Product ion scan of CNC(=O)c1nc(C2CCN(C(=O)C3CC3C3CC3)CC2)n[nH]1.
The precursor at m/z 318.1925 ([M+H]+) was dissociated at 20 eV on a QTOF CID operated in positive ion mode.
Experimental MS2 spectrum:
abundant [above 30% of base peak] | 210.1356 / 318.1930
less abundant [5-30%] | 81.0704 / 109.0653 / 236.1152
Collision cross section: 171.2
